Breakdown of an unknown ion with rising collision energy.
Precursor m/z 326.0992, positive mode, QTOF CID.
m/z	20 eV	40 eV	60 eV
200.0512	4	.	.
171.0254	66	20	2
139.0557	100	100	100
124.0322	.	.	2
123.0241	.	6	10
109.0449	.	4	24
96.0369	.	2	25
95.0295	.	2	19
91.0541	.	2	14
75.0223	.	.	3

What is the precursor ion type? [M+H]+
Q: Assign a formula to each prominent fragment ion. 171.0254 C8H5F2O2+; 139.0557 C8H8FO+; 109.0449 C7H6F+; 96.0369 C6H5F+; 95.0295 C6H4F+; 91.0541 C7H7+
Which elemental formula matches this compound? C16H14F3NO3
Top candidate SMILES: COc1ccc(CNC(=O)c2ccccc2OC(F)F)c(F)c1
